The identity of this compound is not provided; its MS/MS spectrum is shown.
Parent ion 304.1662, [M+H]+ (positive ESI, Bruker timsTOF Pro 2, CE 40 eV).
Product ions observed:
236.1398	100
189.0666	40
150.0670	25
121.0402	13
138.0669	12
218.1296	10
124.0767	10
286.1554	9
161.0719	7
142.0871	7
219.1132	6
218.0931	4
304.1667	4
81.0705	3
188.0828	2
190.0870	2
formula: C16H21N3O3
name: N-[4-(3-hydroxy-2,2-dimethylpyrrolidine-1-carbonyl)pyridin-2-yl]cyclopropanecarboxamide
smiles: CC1(C)C(O)CCN1C(=O)c1ccnc(NC(=O)C2CC2)c1
